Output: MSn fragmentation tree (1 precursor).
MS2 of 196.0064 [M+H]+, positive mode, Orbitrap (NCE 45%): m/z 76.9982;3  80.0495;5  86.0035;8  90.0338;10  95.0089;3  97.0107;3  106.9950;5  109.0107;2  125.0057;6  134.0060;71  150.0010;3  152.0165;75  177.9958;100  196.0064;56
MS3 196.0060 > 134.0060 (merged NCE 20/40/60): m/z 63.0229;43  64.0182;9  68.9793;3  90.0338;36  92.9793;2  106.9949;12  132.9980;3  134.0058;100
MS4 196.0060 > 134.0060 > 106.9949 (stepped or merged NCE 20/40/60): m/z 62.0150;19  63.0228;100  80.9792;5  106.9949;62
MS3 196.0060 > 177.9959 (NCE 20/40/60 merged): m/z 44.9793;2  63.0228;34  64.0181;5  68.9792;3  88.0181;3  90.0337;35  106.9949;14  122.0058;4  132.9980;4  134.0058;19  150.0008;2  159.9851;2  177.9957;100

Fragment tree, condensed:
C8H6NO3S+ -(CH2O3)-> C7H4NS+ -(CHN)-> C6H3S+
C8H6NO3S+ -(H2O)-> C8H4NO2S+
Empirical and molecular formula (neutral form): C8H5NO3S
Give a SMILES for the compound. O=C(O)c1cc2cc[nH]c(=O)c2s1
